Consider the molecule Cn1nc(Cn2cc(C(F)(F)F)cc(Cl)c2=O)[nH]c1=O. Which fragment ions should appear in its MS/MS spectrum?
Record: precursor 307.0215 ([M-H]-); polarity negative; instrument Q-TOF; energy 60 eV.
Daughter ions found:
mz_values = { 112.0000,175.9726,195.9789 };
intensity_values = { 2,32,100 };
CCS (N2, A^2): 161.5
